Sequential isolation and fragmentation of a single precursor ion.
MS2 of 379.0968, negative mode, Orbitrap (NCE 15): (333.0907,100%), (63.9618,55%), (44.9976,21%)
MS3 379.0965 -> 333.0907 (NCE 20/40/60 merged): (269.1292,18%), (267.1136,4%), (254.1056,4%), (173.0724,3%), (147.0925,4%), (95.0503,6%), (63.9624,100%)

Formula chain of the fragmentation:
C17H19N2O6S- -(CH2O2)-> C16H17N2O4S-
Which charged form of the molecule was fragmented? [M+HCOO]-. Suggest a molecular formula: C16H18N2O4S. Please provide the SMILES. c1(N2CCCS2(=O)=O)ccc(NC(=O)c2cc(C)oc2C)cc1.
